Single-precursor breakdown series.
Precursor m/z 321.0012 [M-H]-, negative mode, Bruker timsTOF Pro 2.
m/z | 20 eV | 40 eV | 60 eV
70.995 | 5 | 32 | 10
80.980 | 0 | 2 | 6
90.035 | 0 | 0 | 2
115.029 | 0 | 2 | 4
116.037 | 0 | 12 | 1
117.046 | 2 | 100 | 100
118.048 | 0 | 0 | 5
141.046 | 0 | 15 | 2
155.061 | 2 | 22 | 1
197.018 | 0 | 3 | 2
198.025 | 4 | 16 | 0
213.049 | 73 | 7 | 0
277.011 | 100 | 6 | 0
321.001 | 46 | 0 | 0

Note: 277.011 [C12H9N2O2S2-] is the top peak at low CE, replaced by 117.046 [C7H5N2-] once the energy is high.
Label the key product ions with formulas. 277.011 C12H9N2O2S2-; 117.046 C7H5N2-. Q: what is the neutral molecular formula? C13H10N2O4S2. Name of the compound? 5-[(3-cyanophenyl)sulfamoyl]-3-methylthiophene-2-carboxylic acid. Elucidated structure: Cc1cc(S(=O)(=O)Nc2cccc(C#N)c2)sc1C(=O)O.
